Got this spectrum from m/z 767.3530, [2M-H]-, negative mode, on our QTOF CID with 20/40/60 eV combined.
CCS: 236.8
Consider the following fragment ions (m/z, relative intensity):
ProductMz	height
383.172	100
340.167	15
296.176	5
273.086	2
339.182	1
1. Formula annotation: C20H24N4O4
2. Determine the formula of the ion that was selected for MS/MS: C40H47N8O8-
3. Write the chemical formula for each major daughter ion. 383.172 C20H23N4O4-
4. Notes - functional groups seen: carboxylic acid, amide, benzene ring, piperidine, pyrazole
5. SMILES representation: CCCc1cc(C(=O)Nc2ccc(C(=O)N3CCC(C(=O)O)CC3)cc2)[nH]n1
6. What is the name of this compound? 1-[4-(3-propyl-1H-pyrazole-5-amido)benzoyl]piperidine-4-carboxylic acid
